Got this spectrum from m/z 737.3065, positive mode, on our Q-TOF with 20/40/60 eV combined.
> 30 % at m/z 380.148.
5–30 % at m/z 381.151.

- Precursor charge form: [2M+Na]+
- Neutral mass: 357.1590
- Which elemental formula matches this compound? C21H19N5O
- Which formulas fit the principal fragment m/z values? 380.148 C21H19N5NaO+
